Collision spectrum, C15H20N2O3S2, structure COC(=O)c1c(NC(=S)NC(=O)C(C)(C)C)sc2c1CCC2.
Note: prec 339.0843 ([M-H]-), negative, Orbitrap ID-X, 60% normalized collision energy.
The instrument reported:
41.9980(2.2)[CNO-]  56.9799(3.1)  100.0761(5.4)[C5H10NO-]  107.9908(2.1)[C5H2NS-]  125.0712(6.0)  136.0218(49.2)[C7H6NS-]  164.0166(100.0)[C8H6NOS-]  169.0318(3.0)[C8H9O2S-]
